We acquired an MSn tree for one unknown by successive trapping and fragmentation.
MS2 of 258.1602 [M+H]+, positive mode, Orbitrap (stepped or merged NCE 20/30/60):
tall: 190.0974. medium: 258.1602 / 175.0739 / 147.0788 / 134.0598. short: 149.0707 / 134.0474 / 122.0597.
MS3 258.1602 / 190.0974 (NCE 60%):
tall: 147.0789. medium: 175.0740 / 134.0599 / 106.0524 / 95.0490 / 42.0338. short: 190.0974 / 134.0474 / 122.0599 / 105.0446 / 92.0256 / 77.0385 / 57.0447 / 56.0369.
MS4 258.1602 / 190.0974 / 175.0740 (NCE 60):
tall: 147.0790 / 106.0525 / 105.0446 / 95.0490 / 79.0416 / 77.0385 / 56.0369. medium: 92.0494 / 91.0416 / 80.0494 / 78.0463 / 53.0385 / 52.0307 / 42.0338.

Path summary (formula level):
C15H20N3O+, minus C5H8 gives C10H12N3O+, minus CH3 gives C9H9N3O+
FORMULA	C15H19N3O
SMILES	n1(C2CCCC2)nc(C)nc1-c1ccc(OC)cc1
